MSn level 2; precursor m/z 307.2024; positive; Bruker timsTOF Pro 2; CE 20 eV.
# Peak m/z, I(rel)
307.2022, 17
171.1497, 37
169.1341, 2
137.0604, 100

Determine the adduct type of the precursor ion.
[M+H]+
Neutral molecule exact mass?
306.1943
Possible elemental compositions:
C17H26N2O3 (+2.6 ppm), C15H31O4P (-2.8 ppm), C15H23FN6 (-5.6 ppm), C17H29ClF2 (+8.3 ppm); 14 CHNOPSFCl formulas within 10 ppm
Q: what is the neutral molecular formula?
C17H26N2O3
Product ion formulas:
171.1497 C9H19N2O+, 137.0604 C8H9O2+
What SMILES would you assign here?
COc1cc(CN2CCN(C3CCOCC3)CC2)ccc1O
